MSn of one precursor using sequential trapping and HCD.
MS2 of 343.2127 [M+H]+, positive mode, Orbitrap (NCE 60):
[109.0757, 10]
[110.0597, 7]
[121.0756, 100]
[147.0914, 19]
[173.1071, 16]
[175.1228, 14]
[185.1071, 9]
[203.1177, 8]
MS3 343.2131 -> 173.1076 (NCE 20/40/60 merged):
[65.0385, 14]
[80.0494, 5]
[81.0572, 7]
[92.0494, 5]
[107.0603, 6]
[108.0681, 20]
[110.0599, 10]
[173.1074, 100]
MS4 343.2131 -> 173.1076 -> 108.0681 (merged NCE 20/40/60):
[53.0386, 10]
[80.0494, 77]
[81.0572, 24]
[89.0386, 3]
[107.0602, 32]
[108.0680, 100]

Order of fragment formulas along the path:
C19H27N4O2+ -(C8H14N2O2)-> C11H13N2+ -(C5H5)-> C6H8N2+
Question: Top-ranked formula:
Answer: C19H26N4O2
Question: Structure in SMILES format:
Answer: C1CN(C2CC2)C(=O)CN1C(=O)C1CCN(c2ccc(C)cn2)CC1
